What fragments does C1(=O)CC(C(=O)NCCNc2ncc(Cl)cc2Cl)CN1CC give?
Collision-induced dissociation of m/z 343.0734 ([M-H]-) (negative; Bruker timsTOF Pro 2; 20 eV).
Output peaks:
mz,intensity
98.025,66
124.990,26
134.072,25
155.082,66
160.968,527
204.010,301
286.016,29
343.073,999
CCS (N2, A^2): 179.2
